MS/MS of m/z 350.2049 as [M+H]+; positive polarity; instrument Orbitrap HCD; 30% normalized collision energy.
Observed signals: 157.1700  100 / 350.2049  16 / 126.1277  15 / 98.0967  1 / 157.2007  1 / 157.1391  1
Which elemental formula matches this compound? C16H26F3N3O2
Rings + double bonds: 4
Substructures: amide, lactam, tertiary amine, piperidine, trifluoromethyl
What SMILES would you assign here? CN(CCC1CCCCN1C)C(=O)C1CCC(C(F)(F)F)NC1=O
